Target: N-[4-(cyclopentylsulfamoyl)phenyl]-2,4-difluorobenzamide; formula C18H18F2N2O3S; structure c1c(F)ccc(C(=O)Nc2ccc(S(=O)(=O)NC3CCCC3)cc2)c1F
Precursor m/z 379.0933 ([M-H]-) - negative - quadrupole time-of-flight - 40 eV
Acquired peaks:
high [>30%]: 113.020 [C6H3F2-] 265.066 [C12H13N2O3S-]
mid [5-30%]: 93.014 [C6H2F-] 133.040 201.103 212.051 222.059 [C11H12NO2S-] 231.050
low [<5%]: 197.002 [C7H5N2O3S-] 199.088 211.044 379.092 [C18H17F2N2O3S-]
Ion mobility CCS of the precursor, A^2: 191.4
